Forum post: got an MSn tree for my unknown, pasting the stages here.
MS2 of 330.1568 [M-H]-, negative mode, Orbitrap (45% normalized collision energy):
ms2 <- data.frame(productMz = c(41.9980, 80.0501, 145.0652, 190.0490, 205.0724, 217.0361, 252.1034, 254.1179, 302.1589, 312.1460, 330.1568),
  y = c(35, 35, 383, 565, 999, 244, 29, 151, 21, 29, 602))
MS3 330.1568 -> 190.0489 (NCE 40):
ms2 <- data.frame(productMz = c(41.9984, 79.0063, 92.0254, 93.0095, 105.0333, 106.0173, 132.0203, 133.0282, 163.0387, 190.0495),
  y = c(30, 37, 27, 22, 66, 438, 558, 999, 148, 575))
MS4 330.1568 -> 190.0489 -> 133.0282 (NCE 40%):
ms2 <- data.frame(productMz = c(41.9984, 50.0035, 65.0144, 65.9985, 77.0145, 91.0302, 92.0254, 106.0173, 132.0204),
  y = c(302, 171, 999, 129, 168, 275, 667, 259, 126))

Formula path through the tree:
C16H20N5O3- -(C8H14NO)-> C8H6N4O2- -(C2H3NO)-> C6H3N3O-
Q: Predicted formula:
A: C16H21N5O3
Q: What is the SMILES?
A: Cn1c(=O)c2cc(NC(=O)CCC3CCNC3)cnc2n(C)c1=O
